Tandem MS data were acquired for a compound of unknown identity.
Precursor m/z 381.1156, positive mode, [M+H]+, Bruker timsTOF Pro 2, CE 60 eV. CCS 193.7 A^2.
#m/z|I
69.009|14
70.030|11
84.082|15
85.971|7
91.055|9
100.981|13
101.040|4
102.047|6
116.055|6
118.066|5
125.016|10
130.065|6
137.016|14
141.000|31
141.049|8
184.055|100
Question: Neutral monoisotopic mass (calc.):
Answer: 380.1074
Question: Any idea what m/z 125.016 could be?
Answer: C5H5N2S+
Question: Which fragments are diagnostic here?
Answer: 91.055 = benzyl/tropylium
Question: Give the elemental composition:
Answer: C17H21ClN4O2S
Question: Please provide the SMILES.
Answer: CCCCc1nnc(NC(=O)N2CCOC(c3ccccc3Cl)C2)s1
